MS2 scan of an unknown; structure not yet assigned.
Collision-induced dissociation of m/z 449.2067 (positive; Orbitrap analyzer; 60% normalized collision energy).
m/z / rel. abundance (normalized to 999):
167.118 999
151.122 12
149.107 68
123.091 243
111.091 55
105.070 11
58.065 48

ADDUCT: [M+H]+
FORMULA: C26H28N2O5
SMILES: Cc1cc(C)cc(Oc2coc3cc(OCC(O)Cn4nc(C)c(C)c4C)ccc3c2=O)c1
